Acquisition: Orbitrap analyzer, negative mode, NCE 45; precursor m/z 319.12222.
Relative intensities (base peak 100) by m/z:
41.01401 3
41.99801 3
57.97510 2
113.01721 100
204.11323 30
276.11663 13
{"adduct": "[M-H]-", "neutral_mass": "320.1307", "candidate_formulas": "C10H21ClN8S (-1.1 ppm), C15H20N4O2S (-3.7 ppm), C13H14F2N8 (-4.5 ppm), C11H16N10S (+4.6 ppm); 25 CHNOPSFCl formulas within 5 ppm", "formula": "C15H20N4O2S", "smiles": "CC(C)CC(C(=O)Nc1nc(CC(N)=O)cs1)n1cccc1"}
